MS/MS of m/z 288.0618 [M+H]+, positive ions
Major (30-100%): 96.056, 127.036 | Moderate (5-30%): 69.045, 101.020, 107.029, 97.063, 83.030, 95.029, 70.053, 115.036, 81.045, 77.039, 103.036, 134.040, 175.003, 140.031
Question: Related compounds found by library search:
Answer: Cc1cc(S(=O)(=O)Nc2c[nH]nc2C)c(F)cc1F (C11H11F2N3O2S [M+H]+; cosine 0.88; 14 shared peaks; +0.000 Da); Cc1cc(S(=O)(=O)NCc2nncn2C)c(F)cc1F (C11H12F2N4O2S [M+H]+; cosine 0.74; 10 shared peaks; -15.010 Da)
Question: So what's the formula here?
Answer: C11H11F2N3O2S
Question: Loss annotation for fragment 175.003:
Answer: C4H7N3O
Question: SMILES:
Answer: Cc1cc(F)c(S(=O)(=O)Nc2c[nH]nc2C)cc1F
Question: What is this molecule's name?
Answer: 2,5-difluoro-4-methyl-N-(3-methyl-1H-pyrazol-4-yl)benzene-1-sulfonamide
Question: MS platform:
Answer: Bruker timsTOF Pro 2
Question: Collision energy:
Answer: 60 eV
Question: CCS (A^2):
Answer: 166.2
